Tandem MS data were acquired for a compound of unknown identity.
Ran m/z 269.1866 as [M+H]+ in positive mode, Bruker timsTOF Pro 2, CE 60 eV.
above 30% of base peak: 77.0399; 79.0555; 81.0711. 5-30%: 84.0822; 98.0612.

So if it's [M+H]+, the molecule itself is 269.1866 - 1.0073 = 268.1793 Da.
Of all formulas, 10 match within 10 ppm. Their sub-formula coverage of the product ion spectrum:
C14H24N2O3 +2.4 ppm, 100%
C12H21FN6 -6.9 ppm, 97%
C7H21FN8O2 +8.1 ppm, 66%
Equal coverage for C14H24N2O3 and C12H21FN6 in the MS/MS; the formula we report is C14H24N2O3 (+2.4 ppm, RDBE 4).
Here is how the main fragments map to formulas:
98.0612 C5H8NO+, loss of C9H17NO2
84.0822 C5H10N+, loss of C9H15NO3
81.0711 C6H9+, loss of C8H16N2O3
79.0555 C6H7+, loss of C8H18N2O3
77.0399 C6H5+, loss of C8H20N2O3
Substructure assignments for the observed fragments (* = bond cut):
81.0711 *CCC1(*)CCC1
79.0555 *CCC1(*)CCC1
The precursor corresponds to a C14H24N2O3 species with structure COCCC1(C(=O)NC2CCCCNC2=O)CCC1.
